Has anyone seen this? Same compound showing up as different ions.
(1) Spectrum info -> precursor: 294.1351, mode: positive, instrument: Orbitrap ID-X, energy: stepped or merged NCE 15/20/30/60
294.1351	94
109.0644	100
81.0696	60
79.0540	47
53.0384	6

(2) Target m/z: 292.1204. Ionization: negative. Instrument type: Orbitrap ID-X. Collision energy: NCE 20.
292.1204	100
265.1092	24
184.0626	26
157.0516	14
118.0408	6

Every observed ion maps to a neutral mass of 293.1278 from 294.1351 as [M+H]+; 293.1277 from 292.1204 as [M-H]-.
Question: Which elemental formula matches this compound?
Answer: C16H15N5O
Question: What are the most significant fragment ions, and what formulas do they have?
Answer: from the [M+H]+ precursor, 109.0644 C7H9O+, 81.0696 C6H9+, 79.0540 C6H7+, 53.0384 C4H5+
Question: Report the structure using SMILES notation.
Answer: CC1=C(C(=O)Nc2cnn(-c3ncccc3C#N)c2)CCC1
